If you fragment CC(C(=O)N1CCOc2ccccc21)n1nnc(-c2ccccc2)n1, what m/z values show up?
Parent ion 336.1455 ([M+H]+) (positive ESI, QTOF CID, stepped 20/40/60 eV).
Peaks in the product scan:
91.054 | 15; 120.045 | 10; 132.081 | 31; 134.060 | 16; 145.073 | 10; 147.068 | 13; 162.092 | 53; 190.087 | 100
CCS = 180.7
